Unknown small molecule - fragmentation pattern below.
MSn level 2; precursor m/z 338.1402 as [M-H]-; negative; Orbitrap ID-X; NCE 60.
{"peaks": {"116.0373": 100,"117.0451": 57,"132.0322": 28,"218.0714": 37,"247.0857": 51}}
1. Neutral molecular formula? C21H17N5
2. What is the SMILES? c1ccc(Cn2c3ccccc3n3c(Nc4ccccc4)nnc23)cc1
